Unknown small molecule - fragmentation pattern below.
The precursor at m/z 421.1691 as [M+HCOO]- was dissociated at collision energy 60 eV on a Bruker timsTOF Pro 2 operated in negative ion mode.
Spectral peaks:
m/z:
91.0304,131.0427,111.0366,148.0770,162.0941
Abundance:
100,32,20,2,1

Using [M+HCOO]-, the arithmetic 421.1691 - 44.9982 gives 376.1709 Da for M.
Taking C19H22F2N4O2 from the 86 candidates at 10 ppm (-0.5 ppm error, RDBE 10).
Going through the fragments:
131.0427 C5H5F2N2-, loss of C15H18N2O4
111.0366 C5H4FN2-, loss of C15H19FN2O4
91.0304 C5H3N2-, loss of C15H20F2N2O4
Substructures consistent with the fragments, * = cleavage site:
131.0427 *c1cn(C)nc1C(F)F
The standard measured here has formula C19H22F2N4O2 and structure Cn1cc(C(=O)NC2CCN(C(=O)CCc3ccccc3)C2)c(C(F)F)n1.
